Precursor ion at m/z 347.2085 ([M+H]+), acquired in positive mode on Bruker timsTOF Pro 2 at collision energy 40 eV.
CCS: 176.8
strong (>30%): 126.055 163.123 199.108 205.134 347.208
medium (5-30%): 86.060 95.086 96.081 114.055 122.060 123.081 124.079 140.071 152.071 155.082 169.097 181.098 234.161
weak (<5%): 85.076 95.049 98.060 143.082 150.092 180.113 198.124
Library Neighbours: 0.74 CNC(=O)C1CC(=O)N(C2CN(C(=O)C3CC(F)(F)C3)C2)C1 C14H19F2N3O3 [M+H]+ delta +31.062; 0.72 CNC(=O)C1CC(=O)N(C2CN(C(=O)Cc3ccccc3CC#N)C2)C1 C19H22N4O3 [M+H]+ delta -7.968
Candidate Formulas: C11H26N10OS (+0.1 ppm), C13H29F3N4OS (-0.6 ppm), C18H26N4O3 (+2.1 ppm), C18H34O2S2 (+3.5 ppm); 28 CHNOPSFCl formulas within 10 ppm
Formula: C18H26N4O3
Fragments: 205.134 C12H17N2O+; 163.123 C10H15N2+; 126.055 C6H8NO2+
Rdbe: 8
Groups: amide, lactam, nitrile
Name: 1-{1-[2-(1-cyanocyclohexyl)acetyl]azetidin-3-yl}-N-methyl-5-oxopyrrolidine-3-carboxamide
Smiles: CNC(=O)C1CC(=O)N(C2CN(C(=O)CC3(C#N)CCCCC3)C2)C1
